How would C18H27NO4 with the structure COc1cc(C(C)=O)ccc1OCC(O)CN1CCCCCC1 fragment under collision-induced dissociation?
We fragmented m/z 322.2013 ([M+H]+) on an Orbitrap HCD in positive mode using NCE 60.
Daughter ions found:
# up to 5%
43.018 [C2H3O+] / 44.049 [C2H6N+] / 56.049 [C3H6N+] / 69.070 [C5H9+] / 70.065 [C4H8N+] / 83.085 [C6H11+] / 84.081 [C5H10N+] / 96.081 [C6H10N+] / 114.091 [C6H12NO+] / 156.138 [C9H18NO+]
# 5 to 30%
55.054 [C4H7+] / 98.096 [C6H12N+] / 110.096 [C7H12N+] / 124.112 [C8H14N+] / 138.128 [C9H16N+] / 140.143 [C9H18N+]
# over 30%
58.065 [C3H8N+] / 112.112 [C7H14N+]
